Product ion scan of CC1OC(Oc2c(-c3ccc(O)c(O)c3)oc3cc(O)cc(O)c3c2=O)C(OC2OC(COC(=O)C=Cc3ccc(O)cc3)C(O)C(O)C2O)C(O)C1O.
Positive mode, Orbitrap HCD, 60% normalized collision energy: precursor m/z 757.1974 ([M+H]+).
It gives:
65.0384 [3] (C5H5+)
81.0332 [5] (C5H5O+)
83.0488 [3] (C5H7O+)
85.0280 [2] (C4H5O2+)
91.0539 [14] (C7H7+)
97.0280 [2] (C5H5O2+)
107.0489 [3]
119.0489 [33] (C8H7O+)
147.0438 [100] (C9H7O2+)
303.0503 [6] (C15H11O7+)
